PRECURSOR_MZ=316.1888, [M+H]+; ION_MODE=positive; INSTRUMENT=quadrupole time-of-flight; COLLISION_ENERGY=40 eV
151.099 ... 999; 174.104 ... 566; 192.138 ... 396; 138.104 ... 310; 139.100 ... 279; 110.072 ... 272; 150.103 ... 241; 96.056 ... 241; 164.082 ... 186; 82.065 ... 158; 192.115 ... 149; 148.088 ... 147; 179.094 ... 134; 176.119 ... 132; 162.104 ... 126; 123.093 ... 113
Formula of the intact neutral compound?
C15H21N7O
Major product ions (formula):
174.104 C10H12N3+, 151.099 C7H11N4+, 138.104 C7H12N3+
Give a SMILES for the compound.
n1nc2n(c1C)CC(C(=O)Nc1cc(C3CC3)n(C)n1)N(C)C2
